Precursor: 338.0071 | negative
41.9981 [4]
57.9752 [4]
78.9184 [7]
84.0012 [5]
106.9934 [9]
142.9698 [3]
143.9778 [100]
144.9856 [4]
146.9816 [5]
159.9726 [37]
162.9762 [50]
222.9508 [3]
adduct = [M-H]-
formula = C12H12ClF2NO4S
precursor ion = C12H11ClF2NO4S-
diagnostic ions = 41.9981 = cyanate
smiles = C1(C(=O)NS(=O)(=O)c2c(Cl)ccc(F)c2F)CCCCO1
instrument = Orbitrap ID-X
collision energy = NCE 60%
